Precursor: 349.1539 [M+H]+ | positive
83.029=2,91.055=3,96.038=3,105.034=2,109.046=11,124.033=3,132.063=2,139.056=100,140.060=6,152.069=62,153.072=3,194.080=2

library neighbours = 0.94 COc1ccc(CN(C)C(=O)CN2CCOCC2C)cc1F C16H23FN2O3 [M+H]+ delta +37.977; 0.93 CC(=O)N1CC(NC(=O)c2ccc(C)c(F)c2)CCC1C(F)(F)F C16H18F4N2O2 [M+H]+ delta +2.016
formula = C16H20F4N2O2
smiles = COc1cccc(CNC2CCC(C(F)(F)F)N(C(C)=O)C2)c1F
instrument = Bruker timsTOF Pro 2
collision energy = 40 eV
ccs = 177.6
